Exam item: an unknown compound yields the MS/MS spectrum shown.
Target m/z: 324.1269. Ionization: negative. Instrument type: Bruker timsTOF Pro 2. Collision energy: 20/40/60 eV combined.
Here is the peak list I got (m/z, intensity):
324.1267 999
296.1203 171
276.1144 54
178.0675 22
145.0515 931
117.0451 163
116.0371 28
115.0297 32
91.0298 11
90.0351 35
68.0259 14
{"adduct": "[M-H]-", "neutral_mass": "325.1339", "precursor_ion": "C17H15FN5O-", "fragments": "145.0515 C7H5N4-; 117.0451 C7H5N2-; 90.0351 C6H4N-", "formula": "C17H16FN5O", "rdbe": "12", "groups": "amide, benzene ring, pyridine, aryl fluoride", "smiles": "O=C(NCCCc1cccc(F)c1)c1cncc(-n2ccnn2)c1"}
